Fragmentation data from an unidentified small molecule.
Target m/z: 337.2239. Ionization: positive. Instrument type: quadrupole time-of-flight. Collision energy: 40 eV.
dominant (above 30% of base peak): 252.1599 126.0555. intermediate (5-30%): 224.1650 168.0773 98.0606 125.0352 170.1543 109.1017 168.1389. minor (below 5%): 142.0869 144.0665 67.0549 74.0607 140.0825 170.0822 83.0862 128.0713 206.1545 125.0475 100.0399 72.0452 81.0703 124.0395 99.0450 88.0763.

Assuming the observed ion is [M+H]+, M is 337.2239 - 1.0073 = 336.2166 Da.
Against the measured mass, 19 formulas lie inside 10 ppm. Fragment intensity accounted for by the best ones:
C10H28N10OS -0.6 ppm, 98%
C17H28N4O3 +1.4 ppm, 100%
C12H29ClN8O +4.0 ppm, 96%
C15H27F3N4O +8.7 ppm, 90%
Fragment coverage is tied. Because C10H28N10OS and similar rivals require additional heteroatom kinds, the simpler C17H28N4O3 is chosen (+1.4 ppm; RDBE 6).
Annotated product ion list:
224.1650 C13H22NO2+, loss of C4H7N3O
168.0773 C7H10N3O2+, loss of C10H19NO
126.0555 C6H8NO2+, loss of C11H21N3O
125.0352 C5H5N2O2+, loss of C12H24N2O
98.0606 C5H8NO+, loss of C12H21N3O2
Here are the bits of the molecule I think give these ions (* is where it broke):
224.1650 *CCC(=O)N1CCOC(C2CCCCC2)C1
168.0773 *C(=O)CCc1nc(N(C)C)no1
126.0555 *CC(=O)N1CCOC(*)C1
125.0352 *C(=O)CCc1nc(*)no1
What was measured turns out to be CN(C)c1noc(CCC(=O)N2CCOC(C3CCCCC3)C2)n1, i.e. C17H28N4O3.
